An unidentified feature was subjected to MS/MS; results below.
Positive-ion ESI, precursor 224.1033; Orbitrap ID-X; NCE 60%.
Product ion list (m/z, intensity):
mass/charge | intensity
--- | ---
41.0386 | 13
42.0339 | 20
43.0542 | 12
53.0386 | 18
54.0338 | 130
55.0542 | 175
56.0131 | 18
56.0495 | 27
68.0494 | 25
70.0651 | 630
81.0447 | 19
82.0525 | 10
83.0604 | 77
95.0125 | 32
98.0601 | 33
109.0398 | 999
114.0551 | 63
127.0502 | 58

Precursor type [M+H]+; M(neutral) = 224.1033 - 1.0073 = 223.0960 Da.
Within 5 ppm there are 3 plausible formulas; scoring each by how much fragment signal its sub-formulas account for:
C10H13N3O3 +1.5 ppm, 100%
C8H15F2N3S +2.5 ppm, 49%
C7H14FN3O4 -3.6 ppm, 53%
Preferred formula C10H13N3O3 -- +1.5 ppm, RDBE 6, strongest fragment support.
Can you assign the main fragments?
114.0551 C5H8NO2+, loss of C5H6N2O
109.0398 C5H5N2O+, loss of C5H9NO2
98.0601 C5H8NO+, loss of C5H6N2O2
83.0604 C4H7N2+, loss of C6H7NO3
70.0651 C4H8N+, loss of C6H6N2O3; pyrrolinium (proline/pyrrolidine immonium)
55.0542 C4H7+, loss of C6H7N3O3
54.0338 C3H4N+, loss of C7H10N2O3
Portions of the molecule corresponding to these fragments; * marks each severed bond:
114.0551 *N1CCCC1C(=O)O
109.0398 *C(=O)c1ccnn1C
83.0604 *c1ccnn1C
70.0651 *C1CCCN1*
Final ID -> Cn1nccc1C(=O)N1CCCC1C(=O)O | C10H13N3O3
